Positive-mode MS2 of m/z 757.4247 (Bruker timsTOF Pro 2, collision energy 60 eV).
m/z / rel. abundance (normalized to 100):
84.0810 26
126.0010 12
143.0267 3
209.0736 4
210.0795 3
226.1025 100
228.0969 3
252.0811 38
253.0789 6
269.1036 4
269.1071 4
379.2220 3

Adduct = [2M+H]+
Formula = C19H30N4O2S
Precursor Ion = C38H61N8O4S2+
Fragments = 226.1025 C10H16N3OS+, 126.0010 C5H4NOS+, 84.0810 C5H10N+
Groups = amide; urea; piperidine; thiazole; long alkyl chain
Smiles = Cc1ncsc1C(=O)NC1CCN(C(=O)NC2CCCCCCC2)CC1
Name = N-cyclooctyl-4-(4-methyl-1,3-thiazole-5-amido)piperidine-1-carboxamide
